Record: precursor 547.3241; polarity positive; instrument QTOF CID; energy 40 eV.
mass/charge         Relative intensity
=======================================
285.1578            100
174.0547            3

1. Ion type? [2M+Na]+
2. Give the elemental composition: C15H22N2O2
3. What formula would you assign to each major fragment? 285.1578 C15H22N2NaO2+
4. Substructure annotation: amide; alcohol; pyridine
5. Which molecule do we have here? N-(1-cyclopentyl-2-hydroxyethyl)-6-ethylpyridine-2-carboxamide
6. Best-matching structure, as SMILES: CCc1cccc(C(=O)NC(CO)C2CCCC2)n1
